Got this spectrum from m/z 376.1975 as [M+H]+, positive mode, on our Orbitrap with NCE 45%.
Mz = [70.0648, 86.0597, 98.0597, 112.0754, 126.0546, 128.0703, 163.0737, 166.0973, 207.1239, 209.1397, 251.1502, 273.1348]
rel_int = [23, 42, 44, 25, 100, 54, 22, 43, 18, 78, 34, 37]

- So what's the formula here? C18H25N5O4
- Report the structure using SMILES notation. COc1ccc(NC(=O)C2CCNC(=O)C2)c(N2CCN(C(C)=O)CC2)n1
